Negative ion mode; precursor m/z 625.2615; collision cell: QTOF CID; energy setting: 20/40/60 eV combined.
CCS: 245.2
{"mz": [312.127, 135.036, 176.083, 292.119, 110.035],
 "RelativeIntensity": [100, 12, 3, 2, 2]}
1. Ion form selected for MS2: [2M-H]-
2. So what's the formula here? C16H16FN5O
3. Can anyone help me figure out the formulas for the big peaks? 176.083 C9H10N3O-, 135.036 C7H4FN2-
4. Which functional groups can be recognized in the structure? amide; aniline nitrogen; nitrile; benzene ring; piperidine; pyrazole; aryl fluoride
5. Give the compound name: N-[1-(4-cyano-2-fluorophenyl)piperidin-3-yl]-1H-pyrazole-3-carboxamide
6. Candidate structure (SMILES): N#Cc1ccc(N2CCCC(NC(=O)c3cc[nH]n3)C2)c(F)c1
